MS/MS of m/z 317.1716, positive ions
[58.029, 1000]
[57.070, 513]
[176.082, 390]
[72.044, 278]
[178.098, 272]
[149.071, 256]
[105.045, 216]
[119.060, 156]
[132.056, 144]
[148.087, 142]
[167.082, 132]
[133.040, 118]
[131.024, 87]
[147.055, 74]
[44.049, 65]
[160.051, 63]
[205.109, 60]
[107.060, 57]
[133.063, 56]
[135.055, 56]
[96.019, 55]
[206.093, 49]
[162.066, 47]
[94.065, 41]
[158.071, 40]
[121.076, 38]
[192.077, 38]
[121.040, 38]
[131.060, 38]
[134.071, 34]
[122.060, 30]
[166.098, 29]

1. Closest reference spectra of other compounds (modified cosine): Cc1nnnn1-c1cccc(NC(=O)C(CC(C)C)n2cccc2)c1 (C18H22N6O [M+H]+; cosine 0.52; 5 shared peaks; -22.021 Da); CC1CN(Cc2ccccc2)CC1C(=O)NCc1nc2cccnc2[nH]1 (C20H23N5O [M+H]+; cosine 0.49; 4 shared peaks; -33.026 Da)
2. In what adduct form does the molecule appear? [M+H]+
3. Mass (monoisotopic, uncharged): 316.1648
4. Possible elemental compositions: C15H28N2OS2 (+0.1 ppm), C11H25FN2O7 (-0.8 ppm), C15H20N6O2 (-1.4 ppm), C17H23F3O2 (-2.2 ppm), C9H26Cl2N8 (-4.5 ppm); 14 CHNOPSFCl formulas within 5 ppm
5. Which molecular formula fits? C15H20N6O2
6. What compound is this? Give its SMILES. c1c(C(=O)Nc2cc(C(=O)N(C)C)ccn2)nnn1C(C)(C)C
7. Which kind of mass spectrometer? Orbitrap ID-X
8. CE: NCE 60
